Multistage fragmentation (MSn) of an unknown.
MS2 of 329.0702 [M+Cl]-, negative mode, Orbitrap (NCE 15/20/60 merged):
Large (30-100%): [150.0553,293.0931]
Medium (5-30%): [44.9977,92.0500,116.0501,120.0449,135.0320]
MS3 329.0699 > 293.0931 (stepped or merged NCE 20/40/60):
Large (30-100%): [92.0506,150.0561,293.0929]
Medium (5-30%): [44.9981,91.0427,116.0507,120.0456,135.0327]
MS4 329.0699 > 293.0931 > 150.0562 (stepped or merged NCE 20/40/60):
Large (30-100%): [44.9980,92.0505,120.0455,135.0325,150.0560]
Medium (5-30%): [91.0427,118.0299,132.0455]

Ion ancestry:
C17H14ClN2O3- -(ClH)-> C17H13N2O3- -(C9H5NO)-> C8H8NO2-
Formula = C17H14N2O3
Class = Benzene and substituted derivatives
Smiles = COC(=O)c1ccccc1NC(=O)c1c[nH]c2ccccc12
Name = Cephalandole B
